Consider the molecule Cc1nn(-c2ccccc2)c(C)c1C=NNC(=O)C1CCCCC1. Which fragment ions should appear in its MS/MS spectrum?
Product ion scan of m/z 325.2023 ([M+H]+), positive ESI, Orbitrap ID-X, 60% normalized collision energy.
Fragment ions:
peak_mz	Abund
55.0542	248
83.0855	266
95.0492	175
105.0447	69
118.0652	832
128.1071	111
130.0652	75
142.0527	93
157.0762	86
158.0840	48
171.0918	43
173.1076	314
183.0793	46
184.0873	42
198.1028	1000
215.1296	92
